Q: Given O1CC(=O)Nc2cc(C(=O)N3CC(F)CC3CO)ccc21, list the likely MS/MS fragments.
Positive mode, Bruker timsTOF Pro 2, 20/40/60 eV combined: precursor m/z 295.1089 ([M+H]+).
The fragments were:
#mz,abundance,ion
176.035,999,
148.040,241,C8H6NO2+
102.072,172,C5H9FN+
106.029,120,C6H4NO+
92.050,74,C6H6N+
295.109,73,C14H16FN2O4+
78.034,55,C5H4N+
120.045,32,C7H6NO+
105.034,32,C7H5O+
77.039,24,C6H5+
65.039,22,C5H5+
